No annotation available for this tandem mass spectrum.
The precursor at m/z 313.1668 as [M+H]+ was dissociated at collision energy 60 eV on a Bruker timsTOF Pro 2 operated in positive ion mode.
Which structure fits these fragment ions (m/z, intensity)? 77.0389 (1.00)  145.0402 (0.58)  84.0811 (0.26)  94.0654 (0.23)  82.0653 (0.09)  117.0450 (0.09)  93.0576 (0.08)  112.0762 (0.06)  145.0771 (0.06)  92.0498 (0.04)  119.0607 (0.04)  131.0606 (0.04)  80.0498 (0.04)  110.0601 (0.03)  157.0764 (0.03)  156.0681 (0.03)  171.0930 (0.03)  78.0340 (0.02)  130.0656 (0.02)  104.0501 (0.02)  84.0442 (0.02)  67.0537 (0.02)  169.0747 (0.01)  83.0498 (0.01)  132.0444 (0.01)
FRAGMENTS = 145.0402 C8H5N2O+; 84.0811 C5H10N+; 77.0389 C6H5+
DIAGNOSTIC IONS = 84.0811 = tetrahydropyridinium (piperidine type), 77.0389 = phenyl
FORMULA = C17H20N4O2
RDBE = 10
GROUPS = urea, benzene ring, piperidine
SMILES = C=CCNC(=O)N1CCC(c2nc(-c3ccccc3)no2)CC1
